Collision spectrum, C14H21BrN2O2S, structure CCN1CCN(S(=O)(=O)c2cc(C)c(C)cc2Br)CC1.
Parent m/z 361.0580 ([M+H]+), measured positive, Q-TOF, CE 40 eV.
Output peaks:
70.065 5
71.073 6
72.081 100
84.068 3
84.080 6
99.092 51
113.108 18
114.115 11
